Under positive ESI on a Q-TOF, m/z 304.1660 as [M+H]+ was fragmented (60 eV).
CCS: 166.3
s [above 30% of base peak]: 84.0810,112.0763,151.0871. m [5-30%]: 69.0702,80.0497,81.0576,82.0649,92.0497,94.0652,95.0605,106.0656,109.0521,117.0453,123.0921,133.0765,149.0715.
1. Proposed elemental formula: C16H21N3O3
2. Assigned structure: CC(=O)N1CCCC(C(=O)N2CCOc3nc(C)ccc32)C1
